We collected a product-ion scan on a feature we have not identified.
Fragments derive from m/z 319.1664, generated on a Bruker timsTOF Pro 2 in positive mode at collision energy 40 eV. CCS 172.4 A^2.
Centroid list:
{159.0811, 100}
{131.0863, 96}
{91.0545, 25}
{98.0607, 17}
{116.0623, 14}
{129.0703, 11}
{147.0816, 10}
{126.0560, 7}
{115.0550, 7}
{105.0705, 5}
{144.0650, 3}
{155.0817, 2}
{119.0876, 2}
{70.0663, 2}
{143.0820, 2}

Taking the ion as [M+H]+, the neutral mass is 319.1664 - 1.0073 = 318.1591 Da.
36 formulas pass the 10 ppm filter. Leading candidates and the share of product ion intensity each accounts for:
C17H22N2O4 +3.7 ppm, 99%
C15H19FN6O -4.1 ppm, 97%
C10H19FN8O3 +8.5 ppm, 94%
C22H22O2 -9.0 ppm, 89%
Result: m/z 126.0560 explained (C6H8NO2+, C17H22N2O4); not explained (C15H19FN6O).
The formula C17H22N2O4 best accounts for the observed fragments, at +3.7 ppm and RDBE 8.
Sub-formulas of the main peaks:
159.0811 C11H11O+, loss of C6H12N2O3
147.0816 C10H11O+, loss of C7H12N2O3
131.0863 C10H11+, loss of C7H12N2O4
129.0703 C10H9+, loss of C7H14N2O4
116.0623 C9H8+, loss of C8H15N2O4
98.0607 C5H8NO+, loss of C12H15NO3
91.0545 C7H7+, loss of C10H16N2O4; benzyl/tropylium
Structural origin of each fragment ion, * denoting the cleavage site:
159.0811 *CC(Cc1cccc(C)c1)C(*)=O
147.0816 *C(=O)C(*)Cc1cccc(C)c1
131.0863 *CC(*)Cc1cccc(C)c1
129.0703 *CC(*)Cc1cccc(C)c1
The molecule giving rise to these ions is OC(=O)C(CNC(=O)C1CC(=O)N(C)C1)Cc1cccc(C)c1 (C17H22N2O4).
